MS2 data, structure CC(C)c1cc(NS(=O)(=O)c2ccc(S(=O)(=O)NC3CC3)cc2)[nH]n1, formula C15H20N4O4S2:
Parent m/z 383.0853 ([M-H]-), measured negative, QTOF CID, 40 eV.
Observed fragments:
# tall [30-100%]
139.994, 196.044 [C9H10NO2S-], 212.039, 263.074
# medium [5-30%]
199.112, 248.050 [C11H10N3O2S-], 260.007 [C9H10NO4S2-], 383.086 [C15H19N4O4S2-]
